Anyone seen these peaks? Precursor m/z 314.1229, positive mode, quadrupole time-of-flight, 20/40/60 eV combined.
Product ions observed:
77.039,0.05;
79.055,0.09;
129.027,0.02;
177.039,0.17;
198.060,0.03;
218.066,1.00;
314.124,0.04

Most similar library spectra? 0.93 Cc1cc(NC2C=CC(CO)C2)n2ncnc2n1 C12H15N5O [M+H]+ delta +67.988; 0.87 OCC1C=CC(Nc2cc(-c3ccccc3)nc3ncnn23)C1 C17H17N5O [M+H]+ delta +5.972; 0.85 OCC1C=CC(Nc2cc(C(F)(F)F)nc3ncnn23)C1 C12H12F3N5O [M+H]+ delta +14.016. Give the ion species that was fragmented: [M+H]+. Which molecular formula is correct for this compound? C13H14F3N5O. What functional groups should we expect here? alcohol; pyrimidine; trifluoromethyl. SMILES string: FC(F)(F)c1nc2nc(C)cc(NC3C=CC(CO)C3)n2n1.
